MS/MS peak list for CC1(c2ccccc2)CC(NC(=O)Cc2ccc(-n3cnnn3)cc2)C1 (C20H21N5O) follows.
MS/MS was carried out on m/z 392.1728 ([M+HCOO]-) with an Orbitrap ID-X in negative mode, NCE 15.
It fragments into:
44.9977 / 100
157.0402 / 4
159.0670 / 39
291.1500 / 2
318.1608 / 5
346.1669 / 79
392.1728 / 3
